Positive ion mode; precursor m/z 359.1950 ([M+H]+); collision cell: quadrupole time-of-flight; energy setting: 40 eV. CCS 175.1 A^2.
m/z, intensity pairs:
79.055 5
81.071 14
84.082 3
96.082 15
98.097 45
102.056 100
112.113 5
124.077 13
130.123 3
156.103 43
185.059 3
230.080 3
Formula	C18H25F3N2O2
Smiles	COC1CCCN(C(=O)NCC(Cc2ccccc2)C(F)(F)F)CC1
Name	N-(2-benzyl-3,3,3-trifluoropropyl)-4-methoxyazepane-1-carboxamide
